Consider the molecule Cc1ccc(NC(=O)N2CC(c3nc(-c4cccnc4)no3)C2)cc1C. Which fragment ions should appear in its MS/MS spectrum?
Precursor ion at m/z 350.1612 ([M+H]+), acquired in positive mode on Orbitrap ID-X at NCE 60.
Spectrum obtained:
55.0176=22% "C3H3O+"
78.0335=6% "C5H4N+"
120.0554=31% "C6H6N3+"
121.0394=63%
132.0554=16% "C7H6N3+"
174.0663=100% "C9H8N3O+"
